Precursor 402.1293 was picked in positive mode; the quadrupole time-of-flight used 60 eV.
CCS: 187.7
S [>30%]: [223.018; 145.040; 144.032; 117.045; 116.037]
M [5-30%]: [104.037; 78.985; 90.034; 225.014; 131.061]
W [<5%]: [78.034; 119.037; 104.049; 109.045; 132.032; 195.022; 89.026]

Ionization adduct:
[M+H]+
What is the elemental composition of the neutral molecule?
C20H20FN3O3S
Give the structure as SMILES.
CS(=O)(=O)c1nc(C(=O)N2CCCC2Cc2cccc(F)c2)c2ccccn12
Can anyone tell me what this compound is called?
2-[(3-fluorophenyl)methyl]-1-{3-methanesulfonylimidazo[1,5-a]pyridine-1-carbonyl}pyrrolidine
